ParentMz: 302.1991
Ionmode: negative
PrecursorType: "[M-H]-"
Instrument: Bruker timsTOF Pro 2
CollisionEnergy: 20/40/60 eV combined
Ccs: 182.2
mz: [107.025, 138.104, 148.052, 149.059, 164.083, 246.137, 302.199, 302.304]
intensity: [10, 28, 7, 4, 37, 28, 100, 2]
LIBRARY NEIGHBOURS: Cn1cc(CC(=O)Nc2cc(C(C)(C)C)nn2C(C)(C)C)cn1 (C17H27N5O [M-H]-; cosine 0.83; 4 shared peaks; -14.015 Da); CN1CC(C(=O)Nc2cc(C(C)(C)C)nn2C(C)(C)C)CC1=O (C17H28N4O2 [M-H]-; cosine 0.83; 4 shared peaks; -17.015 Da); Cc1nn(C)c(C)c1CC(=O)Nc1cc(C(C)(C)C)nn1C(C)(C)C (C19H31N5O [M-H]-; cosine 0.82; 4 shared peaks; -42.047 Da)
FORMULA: C16H25N5O
PRECURSOR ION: C16H24N5O-
FRAGMENTS: 246.137 C12H16N5O-, 164.083 C8H10N3O-, 138.104 C7H12N3-, 107.025 C5H3N2O-
GROUPS: amide, pyrazole
SMILES: CC(C)(C)c1cc(NC(=O)Cn2cccn2)n(C(C)(C)C)n1
